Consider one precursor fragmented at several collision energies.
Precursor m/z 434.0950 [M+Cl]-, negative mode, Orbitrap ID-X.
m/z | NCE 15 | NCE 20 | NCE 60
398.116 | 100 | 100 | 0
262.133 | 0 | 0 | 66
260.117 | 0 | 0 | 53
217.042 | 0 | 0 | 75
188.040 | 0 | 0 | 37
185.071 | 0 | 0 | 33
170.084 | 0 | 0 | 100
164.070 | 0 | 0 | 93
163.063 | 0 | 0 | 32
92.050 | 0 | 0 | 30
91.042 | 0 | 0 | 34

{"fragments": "398.116 C20H20N3O4S-", "formula": "C20H21N3O4S", "smiles": "CCOC(=O)c1cccc(NS(=O)(=O)c2cc(-c3cc(C)[nH]n3)ccc2C)c1", "name": "ETHYL 3-[2-METHYL-5-(3-METHYL-1H-PYRAZOL-5-YL)BENZENESULFONAMIDO]BENZOATE"}
